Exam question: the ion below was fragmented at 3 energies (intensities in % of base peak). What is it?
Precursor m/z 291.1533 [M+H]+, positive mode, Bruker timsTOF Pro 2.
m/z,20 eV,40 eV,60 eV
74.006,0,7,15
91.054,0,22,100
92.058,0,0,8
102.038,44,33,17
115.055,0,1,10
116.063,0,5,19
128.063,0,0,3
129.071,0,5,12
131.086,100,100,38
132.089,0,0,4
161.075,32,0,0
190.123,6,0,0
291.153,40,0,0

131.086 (C10H11+) dominates at low energy and 91.054 (C7H7+) at high energy.
Q: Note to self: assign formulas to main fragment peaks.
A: 161.075 C6H13N2OS+; 131.086 C10H11+; 129.071 C10H9+; 116.063 C9H8+; 102.038 C4H8NS+; 91.054 C7H7+; 74.006 C2H4NS+
Q: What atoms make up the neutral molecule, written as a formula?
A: C16H22N2OS
Q: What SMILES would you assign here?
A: CC1CC(NC(=O)CC2CSCCN2)c2ccccc21
